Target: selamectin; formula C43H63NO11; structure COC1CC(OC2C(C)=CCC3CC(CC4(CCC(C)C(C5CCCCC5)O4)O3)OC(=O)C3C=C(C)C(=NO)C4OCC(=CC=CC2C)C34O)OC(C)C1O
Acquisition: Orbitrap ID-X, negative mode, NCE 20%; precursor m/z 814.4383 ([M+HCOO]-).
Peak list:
BEGIN PEAKS
• m/z 85.0289 intensité 83 = C4H5O2-
• m/z 211.1690 intensité 13
• m/z 358.1443 intensité 14
• m/z 570.3181 intensité 21
• m/z 750.4202 intensité 28 = C43H60NO10-
• m/z 768.4310 intensité 100 = C43H62NO11-
END PEAKS
